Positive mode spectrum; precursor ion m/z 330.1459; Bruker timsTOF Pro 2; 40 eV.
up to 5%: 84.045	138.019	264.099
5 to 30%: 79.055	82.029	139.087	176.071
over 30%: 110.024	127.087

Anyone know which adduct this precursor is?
[M+H]+
Neutral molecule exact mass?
329.1376
Possible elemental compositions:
C15H24NO5P (-1.8 ppm), C17H19N3O4 (+3.2 ppm), C13H23F3NO3P (+5.6 ppm), C17H20ClN5 (-6.4 ppm), C12H17F2N7O2 (-7.8 ppm); 47 CHNOPSFCl formulas within 10 ppm
Which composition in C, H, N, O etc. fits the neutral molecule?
C17H19N3O4
Which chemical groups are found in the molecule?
amide; imide
Best-matching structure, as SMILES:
Cc1cc(CN(C)C(=O)CN2C(=O)C3C4C=CC(C4)C3C2=O)no1
